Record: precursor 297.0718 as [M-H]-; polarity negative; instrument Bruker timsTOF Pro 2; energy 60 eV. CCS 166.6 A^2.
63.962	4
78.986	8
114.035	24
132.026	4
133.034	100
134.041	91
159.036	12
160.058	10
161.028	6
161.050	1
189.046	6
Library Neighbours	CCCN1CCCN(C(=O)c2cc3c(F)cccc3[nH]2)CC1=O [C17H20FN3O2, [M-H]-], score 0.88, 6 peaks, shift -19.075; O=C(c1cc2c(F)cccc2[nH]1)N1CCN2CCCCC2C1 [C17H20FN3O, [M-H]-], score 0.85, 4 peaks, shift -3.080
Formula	C13H15FN2O3S
Smiles	CS(=O)(=O)CCCNC(=O)c1c[nH]c2ccc(F)cc12
